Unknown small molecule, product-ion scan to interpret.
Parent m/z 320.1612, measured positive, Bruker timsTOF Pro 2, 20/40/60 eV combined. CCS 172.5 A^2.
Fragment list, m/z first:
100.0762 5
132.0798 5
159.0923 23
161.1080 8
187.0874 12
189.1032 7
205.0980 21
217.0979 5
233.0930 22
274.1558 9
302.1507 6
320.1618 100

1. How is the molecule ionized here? [M+H]+
2. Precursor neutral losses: H2O (water) to 302.1507, CH2O2 (formic acid (or H2O + CO)) to 274.1558, C4H9NO (morpholine) to 233.0930
3. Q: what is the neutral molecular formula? C16H21N3O4
4. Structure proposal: O=C(O)c1cccc(N2CCCC(C(=O)N3CCOCC3)C2)n1
